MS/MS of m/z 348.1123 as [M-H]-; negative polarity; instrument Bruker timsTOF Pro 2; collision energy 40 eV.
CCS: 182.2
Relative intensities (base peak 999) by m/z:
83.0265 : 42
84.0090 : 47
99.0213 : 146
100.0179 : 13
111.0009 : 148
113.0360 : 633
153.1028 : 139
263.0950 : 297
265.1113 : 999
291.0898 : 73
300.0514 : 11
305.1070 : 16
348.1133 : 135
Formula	C17H20ClN3O3
Name	N-[1-(4-chlorophenyl)cyclohexyl]-2-(2,5-dioxoimidazolidin-1-yl)acetamide
Smiles	C1(=O)NCC(=O)N1CC(=O)NC1(c2ccc(Cl)cc2)CCCCC1
